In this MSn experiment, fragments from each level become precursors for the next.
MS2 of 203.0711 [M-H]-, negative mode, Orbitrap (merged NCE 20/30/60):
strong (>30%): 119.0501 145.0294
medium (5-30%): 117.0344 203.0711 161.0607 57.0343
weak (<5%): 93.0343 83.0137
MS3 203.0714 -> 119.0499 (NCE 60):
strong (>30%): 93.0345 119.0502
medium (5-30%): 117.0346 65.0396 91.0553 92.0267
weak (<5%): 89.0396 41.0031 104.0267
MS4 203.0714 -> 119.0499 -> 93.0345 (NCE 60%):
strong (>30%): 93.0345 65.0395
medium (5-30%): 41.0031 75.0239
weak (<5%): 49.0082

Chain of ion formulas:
C12H11O3- -(C4H4O2)-> C8H7O- -(C2H2)-> C6H5O-
Q: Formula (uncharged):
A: C12H12O3
Q: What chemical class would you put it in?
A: Benzenoids > Benzene and substituted derivatives > Styrenes
Q: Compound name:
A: (3Z,5E)-4-hydroxy-6-(4-hydroxyphenyl)hexa-3,5-dien-2-one
Q: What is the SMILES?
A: CC(=O)C=C(O)C=Cc1ccc(O)cc1
